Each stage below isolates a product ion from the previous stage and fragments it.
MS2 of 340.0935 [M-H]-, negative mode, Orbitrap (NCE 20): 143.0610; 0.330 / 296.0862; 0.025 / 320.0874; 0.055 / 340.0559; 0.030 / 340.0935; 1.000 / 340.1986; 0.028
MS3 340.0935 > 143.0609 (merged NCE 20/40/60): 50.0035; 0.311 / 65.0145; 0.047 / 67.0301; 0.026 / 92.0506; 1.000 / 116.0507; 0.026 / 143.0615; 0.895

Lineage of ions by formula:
C15H16F2N3O2S- -(C6H9F2NO2S)-> C9H7N2-
What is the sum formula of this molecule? C15H17F2N3O2S
Output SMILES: O=S(=O)(NC1CCC(F)(F)CC1)c1cnn(-c2ccccc2)c1
